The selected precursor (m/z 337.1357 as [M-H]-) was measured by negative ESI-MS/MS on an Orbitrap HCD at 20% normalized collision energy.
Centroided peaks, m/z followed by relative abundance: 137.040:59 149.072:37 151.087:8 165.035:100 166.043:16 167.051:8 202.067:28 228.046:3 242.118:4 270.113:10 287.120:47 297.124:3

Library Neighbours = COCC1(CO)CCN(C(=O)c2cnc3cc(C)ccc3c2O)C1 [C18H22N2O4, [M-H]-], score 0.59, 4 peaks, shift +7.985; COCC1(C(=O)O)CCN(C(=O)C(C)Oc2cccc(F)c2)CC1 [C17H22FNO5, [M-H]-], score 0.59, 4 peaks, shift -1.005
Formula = C17H20F2N2O3
Fragments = 287.120 C16H16FN2O2-, 228.046 C13H7FNO2-, 202.067 C12H9FNO-, 151.087 C8H11N2O-, 149.072 C8H9N2O-, 137.040 C8H6FO-
Smiles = CC(C)N1C(=O)CCC1C(=O)NC1(c2c(F)cccc2F)COC1
